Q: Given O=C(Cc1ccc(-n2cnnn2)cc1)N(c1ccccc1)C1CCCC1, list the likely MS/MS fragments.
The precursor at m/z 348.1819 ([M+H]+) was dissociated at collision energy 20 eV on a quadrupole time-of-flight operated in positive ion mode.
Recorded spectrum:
S (>30%)	131.0609 252.1137
M (5-30%)	94.0655 159.0554 320.1767 348.1830
Collision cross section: 201.2
